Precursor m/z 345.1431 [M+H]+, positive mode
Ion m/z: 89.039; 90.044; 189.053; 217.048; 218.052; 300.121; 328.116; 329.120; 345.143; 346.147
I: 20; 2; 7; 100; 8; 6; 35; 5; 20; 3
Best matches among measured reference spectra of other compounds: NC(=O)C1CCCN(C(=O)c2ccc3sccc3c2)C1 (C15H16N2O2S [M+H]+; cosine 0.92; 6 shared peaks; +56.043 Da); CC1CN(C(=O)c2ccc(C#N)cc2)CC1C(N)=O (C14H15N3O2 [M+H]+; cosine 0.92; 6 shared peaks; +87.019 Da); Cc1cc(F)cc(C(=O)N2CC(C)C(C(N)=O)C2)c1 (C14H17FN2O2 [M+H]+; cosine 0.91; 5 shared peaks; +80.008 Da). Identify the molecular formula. C16H19F3N2O3. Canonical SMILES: NC(=O)C1CCCN(C(=O)c2ccc(COCC(F)(F)F)cc2)C1. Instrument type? Bruker timsTOF Pro 2. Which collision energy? 20/40/60 eV combined. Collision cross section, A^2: 180.0.
